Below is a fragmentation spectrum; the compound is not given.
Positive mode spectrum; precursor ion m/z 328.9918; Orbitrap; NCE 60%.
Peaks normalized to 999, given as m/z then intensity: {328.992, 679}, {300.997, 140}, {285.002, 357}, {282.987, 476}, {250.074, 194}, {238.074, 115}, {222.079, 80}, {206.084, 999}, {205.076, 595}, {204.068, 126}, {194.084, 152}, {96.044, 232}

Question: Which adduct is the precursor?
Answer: [M+H]+
Question: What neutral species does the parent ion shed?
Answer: CO (carbon monoxide) to 300.997; CO2 (carbon dioxide) to 285.002; CH2O2 (formic acid (or H2O + CO)) to 282.987; Br (a bromine radical) to 250.074
Question: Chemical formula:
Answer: C15H9BrN2O2
Question: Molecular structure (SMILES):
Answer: O=C(O)c1cc(-c2ccccn2)nc2ccc(Br)cc12
